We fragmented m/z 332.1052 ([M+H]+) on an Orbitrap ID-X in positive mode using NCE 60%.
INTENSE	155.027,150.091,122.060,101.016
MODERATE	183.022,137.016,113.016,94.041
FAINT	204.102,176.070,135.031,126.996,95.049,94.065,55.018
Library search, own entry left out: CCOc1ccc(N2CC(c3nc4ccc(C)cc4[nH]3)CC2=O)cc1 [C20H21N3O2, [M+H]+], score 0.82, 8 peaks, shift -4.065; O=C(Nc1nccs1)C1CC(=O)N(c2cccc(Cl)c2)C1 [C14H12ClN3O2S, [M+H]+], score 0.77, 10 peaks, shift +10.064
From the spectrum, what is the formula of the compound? C16H17N3O3S
Can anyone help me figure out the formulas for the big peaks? 183.022 C7H7N2O2S+; 155.027 C6H7N2OS+; 150.091 C9H12NO+; 137.016 C6H5N2S+; 126.996 C4H3N2OS+; 122.060 C7H8NO+; 113.016 C4H5N2S+; 101.016 C3H5N2S+
What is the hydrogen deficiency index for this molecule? 10
In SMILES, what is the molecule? CCOc1ccc(N2CC(C(=O)Nc3nccs3)CC2=O)cc1
